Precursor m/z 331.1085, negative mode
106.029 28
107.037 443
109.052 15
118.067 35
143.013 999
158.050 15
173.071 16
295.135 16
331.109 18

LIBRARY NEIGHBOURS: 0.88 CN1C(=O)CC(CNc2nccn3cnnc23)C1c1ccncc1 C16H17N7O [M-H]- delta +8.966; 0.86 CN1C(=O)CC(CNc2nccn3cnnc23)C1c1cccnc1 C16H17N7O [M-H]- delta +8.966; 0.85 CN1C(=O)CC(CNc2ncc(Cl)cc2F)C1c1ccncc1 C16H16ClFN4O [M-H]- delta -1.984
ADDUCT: [M-H]-
CANDIDATE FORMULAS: C15H17ClN6O (+1.6 ppm), C13H21N2O6P (+6.2 ppm), C8H22ClN6O4P (+8.8 ppm), C20H16F4 (-9.1 ppm); 77 CHNOPSFCl formulas within 10 ppm
FORMULA: C15H17ClN6O
FRAGMENTS: 143.013 C4H4ClN4-, 118.067 C8H8N-, 107.037 C4H3N4-
SMILES: CN1C(=O)CC(CNc2ncnc(N)c2Cl)C1c1ccncc1
INSTRUMENT: Bruker timsTOF Pro 2
COLLISION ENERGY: 40 eV
CCS: 176.6
